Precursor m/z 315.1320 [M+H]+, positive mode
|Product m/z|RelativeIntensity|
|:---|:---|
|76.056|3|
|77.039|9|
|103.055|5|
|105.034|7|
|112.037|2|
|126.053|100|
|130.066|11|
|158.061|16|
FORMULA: C15H17F3N2O2
FRAGMENTS: 130.066 C6H9FNO+; 126.053 C4H7F3N+; 77.039 C6H5+
SMILES: OCCCN(Cc1cc(-c2ccccc2)no1)CC(F)(F)F
INSTRUMENT: Bruker timsTOF Pro 2
COLLISION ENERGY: 40 eV
CCS: 170.5
